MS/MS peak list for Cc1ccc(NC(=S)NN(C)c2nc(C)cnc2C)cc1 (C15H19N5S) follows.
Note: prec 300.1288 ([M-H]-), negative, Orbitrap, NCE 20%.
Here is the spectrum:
131.061:47 136.022:2[C7H6NS-] 163.033:100[C8H7N2S-] 266.140:66 300.127:40[C15H18N5S-]
